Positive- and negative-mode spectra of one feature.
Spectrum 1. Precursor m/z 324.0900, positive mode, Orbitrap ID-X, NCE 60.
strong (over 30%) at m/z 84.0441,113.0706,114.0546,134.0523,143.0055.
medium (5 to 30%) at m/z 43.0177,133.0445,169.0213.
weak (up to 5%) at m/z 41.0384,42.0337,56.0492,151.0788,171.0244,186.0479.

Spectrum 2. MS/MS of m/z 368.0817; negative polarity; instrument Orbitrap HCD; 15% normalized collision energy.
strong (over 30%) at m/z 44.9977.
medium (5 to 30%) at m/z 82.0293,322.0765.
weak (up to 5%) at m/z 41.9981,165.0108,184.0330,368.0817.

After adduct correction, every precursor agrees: 323.0827 from 324.0900 as [M+H]+, 323.0835 from 368.0817 as [M+HCOO]-.
{"formula": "C15H15ClFN3O2", "fragments": "from the [M+HCOO]- precursor, 322.0765 C15H14ClFN3O2-; 82.0293 C4H4NO-", "smiles": "Cc1cc(CNC(=O)NC2CC2c2ccc(Cl)c(F)c2)no1"}
